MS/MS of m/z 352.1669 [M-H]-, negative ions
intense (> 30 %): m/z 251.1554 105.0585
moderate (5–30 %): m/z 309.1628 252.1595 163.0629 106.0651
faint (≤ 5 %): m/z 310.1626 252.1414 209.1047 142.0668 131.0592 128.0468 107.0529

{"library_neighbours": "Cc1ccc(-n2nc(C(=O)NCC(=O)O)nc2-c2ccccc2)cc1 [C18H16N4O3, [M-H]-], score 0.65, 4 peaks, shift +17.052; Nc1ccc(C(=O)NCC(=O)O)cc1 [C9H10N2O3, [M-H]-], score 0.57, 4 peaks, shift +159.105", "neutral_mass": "353.1739", "candidate_formulas": "C20H23N3O3 (+0.7 ppm), C20H26ClF2N (+5.6 ppm), C14H25F2N3O5 (-5.8 ppm); 46 CHNOPSFCl formulas within 10 ppm", "formula": "C20H23N3O3", "fragments": "251.1554 C17H19N2-, 106.0651 C7H8N-, 105.0585 C7H7N-", "smiles": "CC1CC(C(N)=O)c2ccccc2N1Cc1cccc(OCC(N)=O)c1", "instrument": "Bruker timsTOF Pro 2", "collision_energy": "40 eV", "ccs": "180.1"}
